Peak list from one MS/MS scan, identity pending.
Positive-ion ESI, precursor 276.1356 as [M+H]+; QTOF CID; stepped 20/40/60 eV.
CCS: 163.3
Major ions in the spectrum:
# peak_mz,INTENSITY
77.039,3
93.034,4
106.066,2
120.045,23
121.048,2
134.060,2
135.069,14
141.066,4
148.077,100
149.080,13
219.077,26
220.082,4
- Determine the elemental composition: C14H17N3O3
- Proposed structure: C=CCNC(=O)NC(=O)CN1CCOc2ccccc21
- Best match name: 1-[2-(3,4-dihydro-2H-1,4-benzoxazin-4-yl)acetyl]-3-(prop-2-en-1-yl)urea
